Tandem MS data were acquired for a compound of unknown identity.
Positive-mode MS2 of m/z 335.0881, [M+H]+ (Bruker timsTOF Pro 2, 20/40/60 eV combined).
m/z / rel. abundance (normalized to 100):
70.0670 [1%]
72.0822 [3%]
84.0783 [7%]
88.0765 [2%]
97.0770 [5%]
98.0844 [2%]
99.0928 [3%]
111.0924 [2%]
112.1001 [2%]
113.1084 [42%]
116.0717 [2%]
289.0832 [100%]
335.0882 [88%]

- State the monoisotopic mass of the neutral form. 334.0799
- Characteristic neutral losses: CH2O2 (formic acid (or H2O + CO)) to 289.0832
- Empirical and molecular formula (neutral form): C13H16F2N2O4S
- how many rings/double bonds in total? 6
- Which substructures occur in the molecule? carboxylic acid; tertiary amine; sulfonamide; benzene ring; piperazine; aryl fluoride
- Structure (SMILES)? CC(C(=O)O)N1CCN(S(=O)(=O)c2c(F)cccc2F)CC1
